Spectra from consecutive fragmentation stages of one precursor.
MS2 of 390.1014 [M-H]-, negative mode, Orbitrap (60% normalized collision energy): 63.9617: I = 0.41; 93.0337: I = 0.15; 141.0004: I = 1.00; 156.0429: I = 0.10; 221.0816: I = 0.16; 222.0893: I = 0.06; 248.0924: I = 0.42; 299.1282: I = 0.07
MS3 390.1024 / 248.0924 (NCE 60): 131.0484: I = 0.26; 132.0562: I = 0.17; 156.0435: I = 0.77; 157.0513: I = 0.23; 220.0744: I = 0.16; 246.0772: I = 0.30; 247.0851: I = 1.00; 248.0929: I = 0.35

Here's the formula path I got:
C20H16N5O2S-, minus C6H6O2S gives C14H10N5-
1. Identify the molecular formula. C20H17N5O2S
2. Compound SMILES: c1(N)ccc(Nc2nc3ccccc3nc2NS(=O)(=O)c2ccccc2)cc1
